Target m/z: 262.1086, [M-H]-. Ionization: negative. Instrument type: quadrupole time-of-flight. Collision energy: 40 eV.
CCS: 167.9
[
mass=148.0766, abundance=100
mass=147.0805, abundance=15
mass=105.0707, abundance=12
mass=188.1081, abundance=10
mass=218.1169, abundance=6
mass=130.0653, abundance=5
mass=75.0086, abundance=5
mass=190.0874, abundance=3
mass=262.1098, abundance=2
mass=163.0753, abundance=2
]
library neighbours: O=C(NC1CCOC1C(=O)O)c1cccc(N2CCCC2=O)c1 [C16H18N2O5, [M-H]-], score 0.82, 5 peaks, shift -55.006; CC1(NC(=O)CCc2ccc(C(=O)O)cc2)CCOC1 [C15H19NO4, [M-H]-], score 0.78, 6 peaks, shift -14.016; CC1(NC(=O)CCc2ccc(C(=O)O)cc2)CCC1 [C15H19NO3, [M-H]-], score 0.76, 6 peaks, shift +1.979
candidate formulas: C14H17NO4 (+0.5 ppm), C12H19F2NOS (+1.3 ppm), C12H14FN5O (-9.0 ppm); 15 CHNOPSFCl formulas within 10 ppm
formula: C14H17NO4
precursor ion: C14H16NO4-
fragments: 148.0766 C9H10NO-; 147.0805 C10H11O-; 105.0707 C8H9-
smiles: Cc1ccc(C(=O)NC2CCOC2C(=O)O)cc1C
name: rac-(2R,3S)-3-(3,4-dimethylbenzamido)oxolane-2-carboxylic acid
